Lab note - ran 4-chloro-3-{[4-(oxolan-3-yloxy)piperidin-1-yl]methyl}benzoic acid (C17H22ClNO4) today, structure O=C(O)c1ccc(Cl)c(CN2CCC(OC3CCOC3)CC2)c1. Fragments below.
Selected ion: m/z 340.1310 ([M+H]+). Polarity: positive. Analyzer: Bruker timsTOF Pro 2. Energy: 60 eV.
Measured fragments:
strong (>30%): 169.006 [C8H6ClO2+] 141.011 [C7H6ClO+]
medium (5-30%): 77.040 [C6H5+] 123.000 [C7H4Cl+] 113.016 [C6H6Cl+] 125.016 [C7H6Cl+]
weak (<5%): 105.034 [C7H5O+] 89.039 [C7H5+] 150.995 [C8H4ClO+] 82.066 [C5H8N+] 134.037
